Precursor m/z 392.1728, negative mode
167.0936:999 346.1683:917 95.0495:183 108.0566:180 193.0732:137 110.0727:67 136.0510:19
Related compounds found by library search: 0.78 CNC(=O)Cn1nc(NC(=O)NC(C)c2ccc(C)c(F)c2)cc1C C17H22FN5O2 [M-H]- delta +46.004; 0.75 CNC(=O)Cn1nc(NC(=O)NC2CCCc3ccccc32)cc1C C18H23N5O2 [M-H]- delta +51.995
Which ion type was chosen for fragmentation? [M+HCOO]-
Possible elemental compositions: C20H29NS2 (+1.3 ppm), C17H22FN5O2 (-3.3 ppm), C14H25F4NO4 (+7.6 ppm); 38 CHNOPSFCl formulas within 10 ppm
Formula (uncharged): C17H22FN5O2
Fragment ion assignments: 346.1683 C17H21FN5O2-, 193.0732 C8H9N4O2-, 167.0936 C7H11N4O-, 110.0727 C5H8N3-, 108.0566 C5H6N3-
Proposed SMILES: CNC(=O)Cn1nc(NC(=O)NC(C)c2ccc(F)cc2C)cc1C
Instrument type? Bruker timsTOF Pro 2
CE: 20/40/60 eV combined
Collision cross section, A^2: 197.8
